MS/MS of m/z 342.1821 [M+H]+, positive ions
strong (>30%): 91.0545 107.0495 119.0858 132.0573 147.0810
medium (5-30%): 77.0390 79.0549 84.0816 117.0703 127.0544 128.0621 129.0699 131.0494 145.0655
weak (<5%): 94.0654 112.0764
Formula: C19H23N3O3
Fragments: 147.0810 C10H11O+, 132.0573 C7H6N3+, 119.0858 C9H11+, 107.0495 C7H7O+, 91.0545 C7H7+
Smiles: Cc1noc(C2CCN(C(=O)C3CCCc4c(O)cccc43)CC2)n1
Name: 5-[4-(3-methyl-1,2,4-oxadiazol-5-yl)piperidine-1-carbonyl]-5,6,7,8-tetrahydronaphthalen-1-ol
Instrument: Bruker timsTOF Pro 2
Collision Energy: 60 eV
Ccs: 184.9
